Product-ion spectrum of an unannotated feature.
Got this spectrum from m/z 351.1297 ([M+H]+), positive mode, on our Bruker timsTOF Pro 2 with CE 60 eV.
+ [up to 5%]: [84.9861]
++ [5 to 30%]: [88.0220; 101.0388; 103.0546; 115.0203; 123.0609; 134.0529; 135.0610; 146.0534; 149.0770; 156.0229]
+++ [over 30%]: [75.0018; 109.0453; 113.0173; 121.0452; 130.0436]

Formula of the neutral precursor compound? C16H19FN4O2S
Structure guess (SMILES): CCc1nnc(NC(=O)NC2(c3ccc(F)cc3)CCOCC2)s1
